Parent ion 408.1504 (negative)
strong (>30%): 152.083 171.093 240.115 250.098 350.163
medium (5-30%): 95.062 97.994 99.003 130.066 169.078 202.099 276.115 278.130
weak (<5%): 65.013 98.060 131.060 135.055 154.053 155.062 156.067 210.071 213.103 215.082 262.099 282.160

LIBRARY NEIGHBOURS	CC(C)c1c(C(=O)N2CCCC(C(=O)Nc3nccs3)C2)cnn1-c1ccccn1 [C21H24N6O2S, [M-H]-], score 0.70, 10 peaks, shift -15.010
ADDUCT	[M-H]-
NEUTRAL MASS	409.1572
FORMULA	C21H23N5O2S
SMILES	Cc1nn(-c2ccccc2)c(C)c1C(=O)N1CCCC(C(=O)Nc2nccs2)C1
INSTRUMENT	Bruker timsTOF Pro 2
COLLISION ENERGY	60 eV
CCS	196.6
